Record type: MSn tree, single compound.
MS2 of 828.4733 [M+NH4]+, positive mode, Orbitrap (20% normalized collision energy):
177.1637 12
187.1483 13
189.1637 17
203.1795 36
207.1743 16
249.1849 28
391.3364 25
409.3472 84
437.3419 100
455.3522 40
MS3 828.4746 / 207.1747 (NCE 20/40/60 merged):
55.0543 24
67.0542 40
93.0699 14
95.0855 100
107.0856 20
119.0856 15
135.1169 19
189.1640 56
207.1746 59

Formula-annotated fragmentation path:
C42H70NO15+, minus C28H47NO14 gives C14H23O+
1. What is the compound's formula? C42H66O15
2. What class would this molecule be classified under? Prenol lipids / Terpene glycosides
3. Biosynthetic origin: Terpenoids; Triterpenoids
4. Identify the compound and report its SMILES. CC1(C)CCC2(C(=O)OC3OC(CO)C(O)C(O)C3O)CCC3(C)C(=CCC4C5(C)CC(O)C(OC6OC(C(=O)O)C(O)C(O)C6O)C(C)(C)C5CCC43C)C2C1
5. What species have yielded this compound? Galium rivale
